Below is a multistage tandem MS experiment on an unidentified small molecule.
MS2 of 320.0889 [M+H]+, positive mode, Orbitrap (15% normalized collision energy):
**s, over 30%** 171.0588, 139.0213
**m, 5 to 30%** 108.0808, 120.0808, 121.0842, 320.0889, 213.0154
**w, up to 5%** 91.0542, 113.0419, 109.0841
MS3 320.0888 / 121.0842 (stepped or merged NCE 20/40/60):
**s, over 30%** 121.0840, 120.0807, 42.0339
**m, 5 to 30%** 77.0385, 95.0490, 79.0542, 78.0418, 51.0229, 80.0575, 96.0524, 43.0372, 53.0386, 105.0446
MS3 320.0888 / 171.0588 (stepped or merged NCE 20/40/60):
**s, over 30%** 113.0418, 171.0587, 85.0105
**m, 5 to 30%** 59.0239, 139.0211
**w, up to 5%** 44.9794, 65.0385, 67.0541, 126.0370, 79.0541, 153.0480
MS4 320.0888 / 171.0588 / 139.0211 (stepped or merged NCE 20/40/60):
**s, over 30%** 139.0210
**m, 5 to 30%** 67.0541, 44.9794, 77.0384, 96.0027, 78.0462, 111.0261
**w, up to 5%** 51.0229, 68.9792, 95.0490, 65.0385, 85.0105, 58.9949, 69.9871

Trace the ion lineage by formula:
C15H18N3OS2+, minus C8H7NS gives C7H11N2OS+, minus H4N2 gives C7H7OS+
Formula: C15H17N3OS2
Smiles: C(=S)(NCc1ccccc1)NNC(=O)c1csc(CC)c1
